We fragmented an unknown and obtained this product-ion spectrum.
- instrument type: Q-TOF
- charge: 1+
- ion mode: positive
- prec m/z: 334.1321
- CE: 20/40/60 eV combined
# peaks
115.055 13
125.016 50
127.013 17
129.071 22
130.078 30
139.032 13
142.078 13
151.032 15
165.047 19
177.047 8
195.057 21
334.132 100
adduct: [M+H]+
formula: C17H20ClN3O2
smiles: CCn1cc(NC(=O)C2(c3ccccc3Cl)CCOCC2)cn1
